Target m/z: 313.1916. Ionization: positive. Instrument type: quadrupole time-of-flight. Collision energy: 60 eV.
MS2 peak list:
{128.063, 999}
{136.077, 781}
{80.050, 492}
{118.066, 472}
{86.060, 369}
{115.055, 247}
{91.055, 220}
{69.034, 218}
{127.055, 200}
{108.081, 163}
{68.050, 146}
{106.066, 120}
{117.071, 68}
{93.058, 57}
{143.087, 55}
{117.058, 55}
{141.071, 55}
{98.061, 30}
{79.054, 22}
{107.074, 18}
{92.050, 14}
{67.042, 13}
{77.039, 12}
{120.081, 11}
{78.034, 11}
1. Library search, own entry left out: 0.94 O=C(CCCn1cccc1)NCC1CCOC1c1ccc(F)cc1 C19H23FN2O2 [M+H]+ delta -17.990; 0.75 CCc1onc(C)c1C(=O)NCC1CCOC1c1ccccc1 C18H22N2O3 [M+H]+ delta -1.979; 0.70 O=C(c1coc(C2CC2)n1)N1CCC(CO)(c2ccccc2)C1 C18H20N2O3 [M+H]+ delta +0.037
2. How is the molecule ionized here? [M+H]+
3. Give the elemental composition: C19H24N2O2
4. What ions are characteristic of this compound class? 91.055 = benzyl/tropylium
5. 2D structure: O=C(CCCn1cccc1)NCC1CCOC1c1ccccc1
